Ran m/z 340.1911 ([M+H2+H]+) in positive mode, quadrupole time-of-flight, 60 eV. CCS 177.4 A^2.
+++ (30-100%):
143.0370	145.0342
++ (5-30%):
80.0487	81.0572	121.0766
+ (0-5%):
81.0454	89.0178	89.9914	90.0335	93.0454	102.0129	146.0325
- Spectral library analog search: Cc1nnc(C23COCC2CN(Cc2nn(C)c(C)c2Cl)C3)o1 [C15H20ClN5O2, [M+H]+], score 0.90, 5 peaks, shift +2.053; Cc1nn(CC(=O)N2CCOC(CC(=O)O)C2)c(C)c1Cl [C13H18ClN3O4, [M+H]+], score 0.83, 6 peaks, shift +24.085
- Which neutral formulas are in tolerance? C16H26F3NOS (-1.6 ppm), C16H24ClN5O (+3.7 ppm), C16H29F2NS2 (-8.2 ppm); 37 CHNOPSFCl formulas within 10 ppm
- What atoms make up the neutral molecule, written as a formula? C16H24ClN5O
- Identify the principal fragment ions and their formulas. 143.0370 C6H8ClN2+, 121.0766 C7H9N2+, 81.0572 C5H7N+
- Any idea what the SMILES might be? CCn1nccc1C1OCCC1CNCc1nn(C)c(C)c1Cl
